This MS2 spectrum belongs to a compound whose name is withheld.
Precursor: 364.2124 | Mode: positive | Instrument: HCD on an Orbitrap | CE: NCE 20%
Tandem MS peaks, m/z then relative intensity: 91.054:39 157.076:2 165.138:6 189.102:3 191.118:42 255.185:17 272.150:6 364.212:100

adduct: [M+H]+
formula: C21H25N5O
smiles: Cn1cc(C(=O)Nc2cnn(Cc3ccccc3)c2)c(C2CCCCC2)n1
